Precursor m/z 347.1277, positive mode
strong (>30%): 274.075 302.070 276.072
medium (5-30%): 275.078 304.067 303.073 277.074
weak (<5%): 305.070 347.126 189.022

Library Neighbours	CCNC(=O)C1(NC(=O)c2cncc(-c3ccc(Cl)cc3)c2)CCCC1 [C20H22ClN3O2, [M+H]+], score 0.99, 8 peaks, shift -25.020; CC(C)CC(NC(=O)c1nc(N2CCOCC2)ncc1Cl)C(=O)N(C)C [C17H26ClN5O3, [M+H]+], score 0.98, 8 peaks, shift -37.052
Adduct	[M+H]+
Neutral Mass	346.1197
Candidate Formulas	C14H22N2O6S (+1.6 ppm), C17H19ClN4O2 (+2.2 ppm), C9H24Cl2N8S (-5.0 ppm), C11H24Cl2N4O4 (+8.6 ppm); 87 CHNOPSFCl formulas within 10 ppm
Formula	C17H19ClN4O2
Fragments	302.070 C15H13ClN3O2+; 274.075 C14H13ClN3O+
Name	2-{1-[2-(4-chlorophenyl)pyrimidin-4-yl]-N-ethylformamido}-N-ethylacetamide
Smiles	CCNC(=O)CN(CC)C(=O)c1ccnc(-c2ccc(Cl)cc2)n1
Instrument	Bruker timsTOF Pro 2
Collision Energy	20 eV
Ccs	181.0
